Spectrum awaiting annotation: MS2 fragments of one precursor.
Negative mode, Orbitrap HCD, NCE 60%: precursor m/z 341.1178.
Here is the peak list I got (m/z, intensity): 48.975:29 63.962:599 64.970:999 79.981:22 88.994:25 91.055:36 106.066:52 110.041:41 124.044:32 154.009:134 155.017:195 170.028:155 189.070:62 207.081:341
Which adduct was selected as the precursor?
[M-H]-
Exact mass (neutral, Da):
342.1249
Which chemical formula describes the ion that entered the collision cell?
C15H21N2O5S-
Assigned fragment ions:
207.081 C7H15N2O3S-; 64.970 HO2S-; 63.962 O2S-
Annotation, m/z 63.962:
O2S-
Loss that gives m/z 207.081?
C8H6O2
What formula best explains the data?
C15H22N2O5S
Double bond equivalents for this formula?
6
Contained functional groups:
carboxylic acid, tertiary amine, sulfonamide, benzene ring
Suggested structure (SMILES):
Cc1cc(C(=O)O)ccc1S(=O)(=O)NCCN1CCCOCC1
